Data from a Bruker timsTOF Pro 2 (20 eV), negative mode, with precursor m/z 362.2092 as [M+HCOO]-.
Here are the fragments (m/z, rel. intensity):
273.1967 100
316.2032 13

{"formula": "C18H27N3O2", "neutral_losses": "CH2O2 (formic acid from the adduct) to 316.2032", "smiles": "Cc1cccc(C(C)(C)CNC(=O)C2CCCN(C(N)=O)C2)c1"}
